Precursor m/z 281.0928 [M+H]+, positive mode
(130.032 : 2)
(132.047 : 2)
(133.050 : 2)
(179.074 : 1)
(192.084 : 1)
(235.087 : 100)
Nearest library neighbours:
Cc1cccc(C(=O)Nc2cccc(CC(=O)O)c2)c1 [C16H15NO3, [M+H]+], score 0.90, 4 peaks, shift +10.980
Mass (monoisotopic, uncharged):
280.0848
Which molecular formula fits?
C16H12N2O3
Major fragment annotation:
235.087 C15H11N2O+
Neutral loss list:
CH2O2 (formic acid (or H2O + CO)) to 235.087
Index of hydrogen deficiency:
12
Detected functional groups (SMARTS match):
carboxylic acid; amide; nitrile; benzene ring
Suggested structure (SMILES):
N#Cc1cccc(C(=O)Nc2cccc(CC(=O)O)c2)c1
What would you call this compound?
2-[3-(3-cyanobenzamido)phenyl]acetic acid
MS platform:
Bruker timsTOF Pro 2
Collision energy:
20 eV
CCS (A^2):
229.5
